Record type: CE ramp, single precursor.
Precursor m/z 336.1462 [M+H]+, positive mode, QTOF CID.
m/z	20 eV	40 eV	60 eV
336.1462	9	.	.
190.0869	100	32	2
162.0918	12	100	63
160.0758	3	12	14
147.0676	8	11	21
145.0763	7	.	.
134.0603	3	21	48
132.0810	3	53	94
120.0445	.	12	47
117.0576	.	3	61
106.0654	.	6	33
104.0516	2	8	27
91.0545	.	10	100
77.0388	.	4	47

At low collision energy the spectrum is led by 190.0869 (C11H12NO2+); at high energy, 91.0545 (C7H7+) takes over.
Question: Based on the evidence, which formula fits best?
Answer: C18H17N5O2
Question: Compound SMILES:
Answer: CC(C(=O)N1CCOc2ccccc21)n1nnc(-c2ccccc2)n1
Question: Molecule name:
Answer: 1-(3,4-dihydro-2H-1,4-benzoxazin-4-yl)-2-(5-phenyl-2H-1,2,3,4-tetrazol-2-yl)propan-1-one
